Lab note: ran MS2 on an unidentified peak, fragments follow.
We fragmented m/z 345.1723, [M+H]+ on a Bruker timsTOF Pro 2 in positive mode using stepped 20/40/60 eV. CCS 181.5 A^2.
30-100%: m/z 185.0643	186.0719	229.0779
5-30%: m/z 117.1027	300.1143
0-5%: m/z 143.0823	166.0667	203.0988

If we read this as [M+H]+, the neutral should be 345.1723 - 1.0073 = 344.1650 Da.
Within 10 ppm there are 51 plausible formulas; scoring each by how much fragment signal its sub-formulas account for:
C12H29ClN4O3S +0.4 ppm, 94%
C18H21FN4O2 +0.5 ppm, 97%
C11H29N4O4PS +0.9 ppm, 95%
C11H18F2N10O +5.0 ppm, 99%
Both C18H21FN4O2 and C11H18F2N10O account for the product ions equally. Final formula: C18H21FN4O2 (+0.5 ppm, RDBE 10).
Annotated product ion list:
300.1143 C16H15FN3O2+, loss of dimethylamine or ethylamine (C2H7N)
229.0779 C13H10FN2O+, loss of C5H12N2O
186.0719 C12H9FN+, loss of C6H13N3O2
185.0643 C12H8FN+, loss of C6H14N3O2
117.1027 C5H13N2O+, loss of C13H9FN2O
Structure: c1(C(NC(=O)NC(C)C(=O)N(C)C)c2cccc(F)c2)ccccn1 (C18H21FN4O2).
